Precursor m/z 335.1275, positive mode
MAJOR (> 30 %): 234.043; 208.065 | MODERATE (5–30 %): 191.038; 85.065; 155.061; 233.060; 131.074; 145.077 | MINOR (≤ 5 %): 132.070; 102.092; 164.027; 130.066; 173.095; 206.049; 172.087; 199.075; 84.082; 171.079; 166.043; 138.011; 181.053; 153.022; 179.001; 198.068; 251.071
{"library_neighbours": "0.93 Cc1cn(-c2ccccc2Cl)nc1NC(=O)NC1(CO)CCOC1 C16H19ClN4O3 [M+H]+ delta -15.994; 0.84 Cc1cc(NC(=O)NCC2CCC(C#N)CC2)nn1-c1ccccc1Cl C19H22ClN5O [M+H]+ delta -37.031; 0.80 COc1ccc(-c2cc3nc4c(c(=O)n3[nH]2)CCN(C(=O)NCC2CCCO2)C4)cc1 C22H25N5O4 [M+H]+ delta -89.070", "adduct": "[M+H]+", "formula": "C16H19ClN4O2", "precursor_ion": "C16H20ClN4O2+", "smiles": "Cc1cn(-c2ccccc2Cl)nc1NC(=O)NC1CCCOC1", "instrument": "Bruker timsTOF Pro 2", "collision_energy": "40 eV", "ccs": "180.4"}
